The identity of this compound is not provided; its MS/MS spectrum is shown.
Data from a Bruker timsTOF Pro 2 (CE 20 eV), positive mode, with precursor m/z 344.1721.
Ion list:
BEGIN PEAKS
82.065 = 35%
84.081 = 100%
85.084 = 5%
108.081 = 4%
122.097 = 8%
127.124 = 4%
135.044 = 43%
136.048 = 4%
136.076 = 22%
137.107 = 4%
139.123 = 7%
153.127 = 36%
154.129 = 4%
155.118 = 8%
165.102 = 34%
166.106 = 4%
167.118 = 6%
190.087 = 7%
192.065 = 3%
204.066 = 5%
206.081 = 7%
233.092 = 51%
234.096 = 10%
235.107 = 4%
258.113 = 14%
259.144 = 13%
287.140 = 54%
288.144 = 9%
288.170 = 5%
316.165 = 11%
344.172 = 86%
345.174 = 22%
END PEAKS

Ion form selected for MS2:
[M+H]+
Neutral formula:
C17H21N5O3
Inferred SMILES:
Cc1c(C(=O)NCc2cccc3c2OCO3)nnn1C1CCNCC1
